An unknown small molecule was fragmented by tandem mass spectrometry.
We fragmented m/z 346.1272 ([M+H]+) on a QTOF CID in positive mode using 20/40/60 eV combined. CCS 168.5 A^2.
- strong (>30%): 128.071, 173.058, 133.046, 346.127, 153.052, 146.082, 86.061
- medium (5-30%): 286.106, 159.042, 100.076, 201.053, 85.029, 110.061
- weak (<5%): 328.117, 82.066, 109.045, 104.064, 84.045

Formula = C16H18F3NO4
Groups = carboxylic acid, amide, benzene ring, morpholine, trifluoromethyl
Smiles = O=C(O)CC1CN(C(=O)CCc2ccc(C(F)(F)F)cc2)CCO1
